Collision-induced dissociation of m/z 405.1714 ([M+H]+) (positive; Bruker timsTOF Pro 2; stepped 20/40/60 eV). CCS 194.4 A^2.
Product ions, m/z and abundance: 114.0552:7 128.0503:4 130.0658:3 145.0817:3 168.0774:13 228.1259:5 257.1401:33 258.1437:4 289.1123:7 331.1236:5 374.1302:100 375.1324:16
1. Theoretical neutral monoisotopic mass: 404.1631
2. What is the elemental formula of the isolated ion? C18H25N6O3S+
3. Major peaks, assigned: 374.1302 C17H20N5O3S+, 289.1123 C14H17N4OS+, 257.1401 C14H17N4O+
4. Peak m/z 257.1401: C14H17N4O+
5. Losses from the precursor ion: CH5N (methylamine) to 374.1302
6. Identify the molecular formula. C18H24N6O3S
7. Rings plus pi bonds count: 10
8. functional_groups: amide, imide, urea, thioether, benzene ring, morpholine
9. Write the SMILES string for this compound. CNC(=O)NC(=O)CSc1nnc(N2CCOCC2)n1-c1ccccc1CC
10. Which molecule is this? 1-(2-{[4-(2-ethylphenyl)-5-(morpholin-4-yl)-4H-1,2,4-triazol-3-yl]sulfanyl}acetyl)-3-methylurea
